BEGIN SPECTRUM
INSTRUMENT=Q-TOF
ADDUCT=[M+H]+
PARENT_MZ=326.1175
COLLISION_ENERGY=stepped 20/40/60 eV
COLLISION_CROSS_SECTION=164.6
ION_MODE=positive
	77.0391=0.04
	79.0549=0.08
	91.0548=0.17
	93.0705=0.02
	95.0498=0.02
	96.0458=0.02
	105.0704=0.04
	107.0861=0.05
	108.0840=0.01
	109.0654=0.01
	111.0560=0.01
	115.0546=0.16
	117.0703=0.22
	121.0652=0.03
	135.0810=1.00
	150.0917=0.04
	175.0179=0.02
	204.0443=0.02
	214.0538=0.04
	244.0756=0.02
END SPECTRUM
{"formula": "C14H19N3O4S", "groups": "sulfonamide, pyrrolidine, furan", "smiles": "O=S(=O)(NCc1cc(C)no1)N1CCCC1c1ccc(C)o1", "name": "N-[(3-methyl-1,2-oxazol-5-yl)methyl]-2-(5-methylfuran-2-yl)pyrrolidine-1-sulfonamide"}
